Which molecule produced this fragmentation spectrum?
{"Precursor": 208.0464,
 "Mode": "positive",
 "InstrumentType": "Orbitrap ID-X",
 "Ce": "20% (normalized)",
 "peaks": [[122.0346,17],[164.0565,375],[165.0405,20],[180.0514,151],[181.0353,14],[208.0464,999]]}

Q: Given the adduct [M+H]+, what is the neutral mass? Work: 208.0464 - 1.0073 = 207.0391 Da.
Candidates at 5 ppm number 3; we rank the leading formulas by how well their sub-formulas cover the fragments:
C7H5N5O3 -0.6 ppm, 100%
C5H7F2N5S +0.5 ppm, 2%
C7H13NO2S2 +1.7 ppm, 2%
In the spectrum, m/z 164.0565 is attributed to C6H6N5O+ from C7H5N5O3, which C5H7F2N5S cannot reproduce.
Best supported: C7H5N5O3, mass error -0.6 ppm, RDBE 8.
Interpretation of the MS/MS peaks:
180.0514 C6H6N5O2+, loss of carbon monoxide (CO)
164.0565 C6H6N5O+, loss of carbon dioxide (CO2)
Natural-product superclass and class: Alkaloids; Pseudoalkaloids; pteridine alkaloids
From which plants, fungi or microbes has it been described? Capsicum annuum
The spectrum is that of pterin-6-carboxylic acid, C7H5N5O3, SMILES Nc1nc(=O)c2nc(C(=O)O)cnc2[nH]1.
